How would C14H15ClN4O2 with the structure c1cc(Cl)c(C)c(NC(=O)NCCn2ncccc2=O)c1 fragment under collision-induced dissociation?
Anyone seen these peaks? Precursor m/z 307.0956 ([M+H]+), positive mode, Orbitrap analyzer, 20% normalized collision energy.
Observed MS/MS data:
123.0549/0.28 C6H7N2O+
140.0815/0.07 C6H10N3O+
142.0415/0.05 C7H9ClN+
166.0609/1.00 C7H8N3O2+
307.0957/0.02 C14H16ClN4O2+
